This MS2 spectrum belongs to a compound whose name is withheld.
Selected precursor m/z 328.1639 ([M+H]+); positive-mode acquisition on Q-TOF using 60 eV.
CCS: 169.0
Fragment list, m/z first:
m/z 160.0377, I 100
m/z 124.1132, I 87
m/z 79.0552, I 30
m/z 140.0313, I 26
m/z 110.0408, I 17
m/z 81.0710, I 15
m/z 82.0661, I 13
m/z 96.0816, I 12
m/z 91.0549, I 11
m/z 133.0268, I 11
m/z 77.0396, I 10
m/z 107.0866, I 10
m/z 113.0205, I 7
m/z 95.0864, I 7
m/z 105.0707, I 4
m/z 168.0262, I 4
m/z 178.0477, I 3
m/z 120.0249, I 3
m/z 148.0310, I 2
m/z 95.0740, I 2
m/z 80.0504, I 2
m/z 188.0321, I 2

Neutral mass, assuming [M+H]+: 328.1639 - 1.0073 = 327.1566 Da.
For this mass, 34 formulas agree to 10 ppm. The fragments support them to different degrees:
C11H18FN9O2 -0.4 ppm, 100%
C13H21F4N3O2 -1.1 ppm, 98%
C12H22N7O2P -1.9 ppm, 94%
C16H20F3N3O +2.4 ppm, 100%
C14H17N9O +3.1 ppm, 94%
Both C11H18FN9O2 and C16H20F3N3O rationalize the MS/MS pattern to the same extent, and the correct formula is C16H20F3N3O (+2.4 ppm, RDBE 7).
Peak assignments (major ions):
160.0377 C7H5F3N+, loss of C9H16N2O
124.1132 C8H14N+, loss of C8H7F3N2O
96.0816 C6H10N+, loss of C10H11F3N2O
82.0661 C5H8N+, loss of C11H13F3N2O
81.0710 C6H9+, loss of C10H12F3N3O
Substructure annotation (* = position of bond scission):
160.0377 *Cc1cccc(C(F)(F)F)n1
124.1132 *C1CCC2(CC1)CC2N
Compound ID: N-{1-aminospiro[2.5]octan-6-yl}-2-[6-(trifluoromethyl)pyridin-2-yl]acetamide; molecular formula C16H20F3N3O; SMILES NC1CC12CCC(NC(=O)Cc1cccc(C(F)(F)F)n1)CC2
